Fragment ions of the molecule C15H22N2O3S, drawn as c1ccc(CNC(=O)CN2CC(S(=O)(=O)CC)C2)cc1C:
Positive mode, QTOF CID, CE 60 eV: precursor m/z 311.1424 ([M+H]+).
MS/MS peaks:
m/z, rel. int., ion
105.0703, 1000, C8H9+
77.0390, 393, C6H5+
79.0546, 317, C6H7+
103.0548, 275, C8H7+
68.0503, 48, C4H6N+
77.0061, 36, C2H5OS+
CCS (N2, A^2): 182.6
